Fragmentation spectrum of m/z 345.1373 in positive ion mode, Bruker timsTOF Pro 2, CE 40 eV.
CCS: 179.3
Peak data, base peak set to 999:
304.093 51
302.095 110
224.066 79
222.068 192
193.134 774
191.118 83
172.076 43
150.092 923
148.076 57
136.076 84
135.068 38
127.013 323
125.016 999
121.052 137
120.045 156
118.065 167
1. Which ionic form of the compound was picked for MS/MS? [M+H]+
2. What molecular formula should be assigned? C19H21ClN2O2
3. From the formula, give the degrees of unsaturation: 10
4. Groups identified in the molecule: amide, methoxy, aniline nitrogen, benzene ring, piperazine, aryl chloride
5. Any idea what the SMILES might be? COc1ccccc1N1CCN(C(=O)Cc2ccccc2Cl)CC1
